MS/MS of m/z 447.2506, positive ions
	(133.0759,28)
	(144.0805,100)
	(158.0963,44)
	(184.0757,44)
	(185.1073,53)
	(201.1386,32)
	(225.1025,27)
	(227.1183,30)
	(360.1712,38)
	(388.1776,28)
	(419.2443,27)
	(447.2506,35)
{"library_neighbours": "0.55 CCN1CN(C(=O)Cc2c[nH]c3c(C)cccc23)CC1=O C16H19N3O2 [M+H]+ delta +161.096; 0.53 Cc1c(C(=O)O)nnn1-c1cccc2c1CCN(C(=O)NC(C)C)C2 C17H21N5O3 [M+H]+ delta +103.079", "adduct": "[M+H]+", "neutral_mass": "446.2430", "formula": "C25H30N6O2", "fragments": "158.0963 C11H12N+; 144.0805 C10H10N+; 133.0759 C8H9N2+", "smiles": "Cc1cc(C(=O)NC(C)C)ccc1NC(=O)c1nnn(-c2cccc3c2CCN(C)C3)c1C", "instrument": "Orbitrap ID-X", "collision_energy": "NCE 20/30/60 merged"}
